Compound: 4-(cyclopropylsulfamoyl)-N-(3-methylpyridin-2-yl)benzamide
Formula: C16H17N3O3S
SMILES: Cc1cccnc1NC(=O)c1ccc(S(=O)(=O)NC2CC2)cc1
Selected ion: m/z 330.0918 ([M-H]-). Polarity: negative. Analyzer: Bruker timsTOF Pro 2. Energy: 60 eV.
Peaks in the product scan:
(63.962, 10) O2S- | (76.031, 19) C6H4- | (90.034, 6) C6H4N- | (92.028, 4) | (93.033, 8) | (106.030, 7) C6H4NO- | (107.059, 8) | (120.012, 46) C3H6NO2S- | (133.040, 39) C7H5N2O- | (139.993, 100) | (182.084, 5) | (192.068, 79) | (193.067, 5) | (194.058, 8) | (196.045, 5) C9H10NO2S- | (210.078, 19) C13H10N2O-
Collision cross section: 248.3
